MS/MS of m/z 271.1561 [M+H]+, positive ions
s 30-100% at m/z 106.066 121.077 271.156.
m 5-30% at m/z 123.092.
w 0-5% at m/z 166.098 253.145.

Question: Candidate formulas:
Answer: C15H18N4O (+2.8 ppm), C15H26S2 (+4.6 ppm), C9H20F2N4O3 (-5.6 ppm), C10H24FN2O3P (-7.5 ppm); 16 CHNOPSFCl formulas within 10 ppm
Question: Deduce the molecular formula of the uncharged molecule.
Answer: C15H18N4O
Question: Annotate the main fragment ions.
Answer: 166.098 C8H12N3O+; 123.092 C7H11N2+; 121.077 C7H9N2+; 106.066 C7H8N+
Question: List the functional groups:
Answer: amide; pyridine; pyrazole
Question: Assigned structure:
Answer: O=C(NCCc1ccccn1)C1CCCc2[nH]ncc21
Question: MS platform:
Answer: Bruker timsTOF Pro 2
Question: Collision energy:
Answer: 20 eV
Question: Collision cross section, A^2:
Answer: 166.8
